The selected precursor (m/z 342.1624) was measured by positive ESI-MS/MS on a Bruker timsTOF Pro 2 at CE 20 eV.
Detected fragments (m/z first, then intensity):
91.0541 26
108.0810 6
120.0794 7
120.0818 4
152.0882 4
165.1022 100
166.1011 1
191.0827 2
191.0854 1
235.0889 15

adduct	[M+H]+
formula	C19H20FN3O2
groups	amide, urea, benzene ring, aryl fluoride
smiles	O=C(CNC(=O)NC1CC1c1cccc(F)c1)NCc1ccccc1
